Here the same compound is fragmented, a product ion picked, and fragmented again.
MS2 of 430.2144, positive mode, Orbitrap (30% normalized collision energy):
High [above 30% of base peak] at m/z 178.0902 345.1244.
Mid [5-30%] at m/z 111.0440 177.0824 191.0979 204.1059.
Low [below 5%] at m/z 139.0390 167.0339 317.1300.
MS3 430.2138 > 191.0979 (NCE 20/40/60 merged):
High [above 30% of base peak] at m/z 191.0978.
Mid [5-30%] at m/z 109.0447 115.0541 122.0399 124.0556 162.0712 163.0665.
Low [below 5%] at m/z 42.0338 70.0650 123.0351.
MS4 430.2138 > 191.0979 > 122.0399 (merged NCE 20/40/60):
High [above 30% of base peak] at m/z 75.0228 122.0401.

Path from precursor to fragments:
C23H29FN3O4+ -(C12H17NO4)-> C11H12FN2+ -(C4H7N)-> C7H5FN+
Adduct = [M+H]+
Formula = C23H28FN3O4
Smiles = O=C(COc1coc(CN2CCN(c3ccccc3F)CC2)cc1=O)NC1CCCC1
